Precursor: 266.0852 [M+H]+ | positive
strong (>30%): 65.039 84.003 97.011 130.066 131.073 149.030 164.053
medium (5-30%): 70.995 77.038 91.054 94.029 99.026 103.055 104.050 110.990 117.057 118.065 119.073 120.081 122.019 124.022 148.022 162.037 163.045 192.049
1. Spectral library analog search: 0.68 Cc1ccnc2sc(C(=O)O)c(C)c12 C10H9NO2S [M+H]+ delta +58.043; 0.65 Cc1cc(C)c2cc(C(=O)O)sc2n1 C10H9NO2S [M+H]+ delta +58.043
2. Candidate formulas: C13H15NO3S (+2.5 ppm), C8H10F3N5O2 (-2.8 ppm), C11H12FN5S (-6.9 ppm), C5H14ClF2N5O3 (+9.8 ppm); 21 CHNOPSFCl formulas within 10 ppm
3. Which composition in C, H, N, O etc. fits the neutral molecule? C13H15NO3S
4. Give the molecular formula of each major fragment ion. 192.049 C10H10NOS+, 164.053 C9H10NS+, 149.030 C8H7NS+
5. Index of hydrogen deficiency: 7
6. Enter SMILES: CCOC(=O)C(C)(C)c1csc(-c2ccco2)n1
7. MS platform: Bruker timsTOF Pro 2
8. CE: 60 eV
9. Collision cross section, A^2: 157.3
